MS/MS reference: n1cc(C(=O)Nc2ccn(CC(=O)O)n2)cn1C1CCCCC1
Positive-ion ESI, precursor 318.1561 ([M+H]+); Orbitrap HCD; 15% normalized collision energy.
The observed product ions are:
69.0446 3 C3H5N2+
151.1229 10 C9H15N2+
236.0779 12 C9H10N5O3+
300.1457 2 C15H18N5O2+
318.1560 100 C15H20N5O3+
